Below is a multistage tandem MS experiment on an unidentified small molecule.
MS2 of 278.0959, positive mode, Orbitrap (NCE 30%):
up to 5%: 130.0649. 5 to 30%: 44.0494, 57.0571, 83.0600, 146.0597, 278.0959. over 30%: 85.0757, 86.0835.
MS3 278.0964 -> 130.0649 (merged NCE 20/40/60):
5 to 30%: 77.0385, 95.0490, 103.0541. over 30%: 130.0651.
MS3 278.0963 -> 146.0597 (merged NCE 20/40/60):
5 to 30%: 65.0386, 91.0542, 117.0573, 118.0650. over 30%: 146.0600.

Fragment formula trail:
C13H16N3O2S+ -(C4H8N2O2S)-> C9H8N+
Precursor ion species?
[M+H]+
Based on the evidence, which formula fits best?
C13H15N3O2S
Best-matching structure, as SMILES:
O=S(=O)(c1cccc2ncccc12)N1CCNCC1
